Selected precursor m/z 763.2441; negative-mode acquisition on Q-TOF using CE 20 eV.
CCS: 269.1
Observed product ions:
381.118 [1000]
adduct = [2M-H]-
neutral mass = 382.1253
formula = C17H17F3N4O3
